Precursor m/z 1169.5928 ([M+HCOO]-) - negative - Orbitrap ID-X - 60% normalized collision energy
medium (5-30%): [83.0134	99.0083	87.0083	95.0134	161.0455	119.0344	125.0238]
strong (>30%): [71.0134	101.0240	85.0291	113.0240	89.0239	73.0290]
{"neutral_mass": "1124.5979", "precursor_ion": "C55H93O26-", "fragments": "101.0240 C4H5O3-, 85.0291 C4H5O2-, 71.0134 C3H3O2-", "formula": "C54H92O24", "rdbe": "9", "class": "Steroids and steroid derivatives / Steroidal glycosides", "np_class": "Terpenoids; Triterpenoids", "name": "Mogroside IV", "smiles": "CC(CCC(OC1OC(CO)C(O)C(O)C1OC1OC(CO)C(O)C(O)C1O)C(C)(C)O)C1CCC2(C)C3CC=C4C(CCC(OC5OC(COC6OC(CO)C(O)C(O)C6O)C(O)C(O)C5O)C4(C)C)C3(C)C(O)CC12C"}
